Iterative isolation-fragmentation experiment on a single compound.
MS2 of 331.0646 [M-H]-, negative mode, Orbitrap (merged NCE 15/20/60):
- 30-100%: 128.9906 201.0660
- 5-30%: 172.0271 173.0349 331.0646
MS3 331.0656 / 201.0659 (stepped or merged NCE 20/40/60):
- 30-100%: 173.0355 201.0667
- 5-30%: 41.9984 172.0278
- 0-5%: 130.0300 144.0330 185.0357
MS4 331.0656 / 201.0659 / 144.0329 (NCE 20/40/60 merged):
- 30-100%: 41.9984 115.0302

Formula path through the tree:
C17H13ClFN2O2-, minus C6H4ClF gives C11H9N2O2-, minus C3H5O gives C8H4N2O-
FORMULA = C17H14ClFN2O2
SMILES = CCN1C(=O)Cc2cc(NC(=O)c3c(F)cccc3Cl)ccc21
